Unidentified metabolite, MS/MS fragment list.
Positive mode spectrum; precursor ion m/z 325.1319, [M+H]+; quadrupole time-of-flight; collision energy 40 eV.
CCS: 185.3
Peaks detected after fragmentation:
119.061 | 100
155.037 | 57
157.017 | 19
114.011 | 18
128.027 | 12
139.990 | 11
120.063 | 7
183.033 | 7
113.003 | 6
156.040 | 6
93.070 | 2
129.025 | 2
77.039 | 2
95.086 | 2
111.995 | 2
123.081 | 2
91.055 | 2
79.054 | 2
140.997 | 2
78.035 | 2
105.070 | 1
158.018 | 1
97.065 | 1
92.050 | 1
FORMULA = C16H21ClN2O3
NAME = 3-chloro-N-[(1R,3R)-3-ethoxy-7-oxaspiro[3.5]nonan-1-yl]pyridine-4-carboxamide
SMILES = CCOC1CC(NC(=O)c2ccncc2Cl)C12CCOCC2
